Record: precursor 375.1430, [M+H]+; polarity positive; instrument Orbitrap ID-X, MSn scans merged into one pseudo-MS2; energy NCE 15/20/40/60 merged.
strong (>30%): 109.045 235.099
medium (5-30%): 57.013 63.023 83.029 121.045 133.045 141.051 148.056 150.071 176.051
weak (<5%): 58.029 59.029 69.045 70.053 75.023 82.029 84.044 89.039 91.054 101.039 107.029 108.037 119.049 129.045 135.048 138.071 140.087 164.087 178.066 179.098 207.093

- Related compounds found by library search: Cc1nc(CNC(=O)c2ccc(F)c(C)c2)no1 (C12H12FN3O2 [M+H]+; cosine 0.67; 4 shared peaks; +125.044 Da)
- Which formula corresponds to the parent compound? C19H17F3N4O
- Assign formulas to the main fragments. 235.099 C11H12FN4O+, 176.051 C10H7FNO+, 150.071 C9H9FN+, 148.056 C9H7FN+, 141.051 C8H7F2+, 133.045 C9H6F+, 121.045 C8H6F+, 109.045 C7H6F+
- Compound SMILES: CC(c1ccc(F)c(F)c1)N(C)C(=O)c1cn(Cc2cccc(F)c2)nn1
